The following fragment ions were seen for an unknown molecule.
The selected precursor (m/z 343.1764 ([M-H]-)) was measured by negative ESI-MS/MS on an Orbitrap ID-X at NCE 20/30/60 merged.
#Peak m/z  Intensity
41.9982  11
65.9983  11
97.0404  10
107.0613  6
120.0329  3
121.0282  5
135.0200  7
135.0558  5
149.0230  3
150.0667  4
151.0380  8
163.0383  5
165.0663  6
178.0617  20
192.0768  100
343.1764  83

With [M-H]- as the ion type, we get M = 343.1764 + 1.0073 = 344.1837.
We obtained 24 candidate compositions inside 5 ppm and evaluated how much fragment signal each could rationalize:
C12H25N8O2P -0.4 ppm, 100%
C13H25ClN8O -0.9 ppm, 100%
C11H21FN10O2 +1.1 ppm, 100%
C18H24N4O3 -3.4 ppm, 100%
C16H23F3N4O +3.7 ppm, 80%
Candidate C18H24N4O3 preferred (-3.4 ppm, RDBE 9); candidates such as C12H25N8O2P achieve the same coverage only with more heteroatom kinds.
Proposed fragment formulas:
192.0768 C9H10N3O2-, loss of C9H13NO
178.0617 C8H8N3O2-, loss of C10H15NO
151.0380 C6H5N3O2-, loss of C12H18NO
135.0200 C6H3N2O2-, loss of C12H20N2O
41.9982 CNO-, loss of C17H23N3O2; cyanate
It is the C18H24N4O3 compound drawn as CCc1noc2nc(C)n(CC(=O)NCCC3=CCCCC3)c(=O)c12.
